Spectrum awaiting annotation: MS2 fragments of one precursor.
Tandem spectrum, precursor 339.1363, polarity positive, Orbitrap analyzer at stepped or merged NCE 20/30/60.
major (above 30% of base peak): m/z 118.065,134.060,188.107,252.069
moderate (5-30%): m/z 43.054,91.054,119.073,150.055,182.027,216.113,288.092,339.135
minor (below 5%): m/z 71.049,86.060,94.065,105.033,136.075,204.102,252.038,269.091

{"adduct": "[M+H]+", "neutral_mass": "338.1300", "fragments": "252.069 C12H14NO3S+, 188.107 C12H14NO+, 118.065 C8H8N+", "neutral_losses": "C4H9NO (morpholine) to 252.069", "formula": "C16H22N2O4S", "rdbe": "7", "groups": "amide; sulfonamide; benzene ring; morpholine", "smiles": "c1(S(=O)(=O)N2CCOCC2)ccc2c(c1)CCN2C(=O)C(C)C"}
